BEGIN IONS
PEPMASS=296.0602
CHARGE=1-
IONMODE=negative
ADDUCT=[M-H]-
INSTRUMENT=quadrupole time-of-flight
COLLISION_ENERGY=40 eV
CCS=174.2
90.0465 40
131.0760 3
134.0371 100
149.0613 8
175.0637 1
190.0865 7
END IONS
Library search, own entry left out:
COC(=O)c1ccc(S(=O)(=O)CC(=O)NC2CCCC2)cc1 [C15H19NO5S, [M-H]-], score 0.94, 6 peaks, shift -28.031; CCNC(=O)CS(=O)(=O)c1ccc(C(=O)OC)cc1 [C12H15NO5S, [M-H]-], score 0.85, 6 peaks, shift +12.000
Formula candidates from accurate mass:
C13H15NO5S (+1.3 ppm), C11H17F2NO2S2 (+2.0 ppm), C10H13F2NO7 (+4.9 ppm); 46 CHNOPSFCl formulas within 10 ppm
Neutral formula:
C13H15NO5S
Parent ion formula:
C13H14NO5S-
Major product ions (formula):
134.0371 C8H6O2-, 90.0465 C7H6-
rdbe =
7
Best-matching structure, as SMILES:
c1cc(C(=O)OC)ccc1S(=O)(=O)CC(=O)NC1CC1
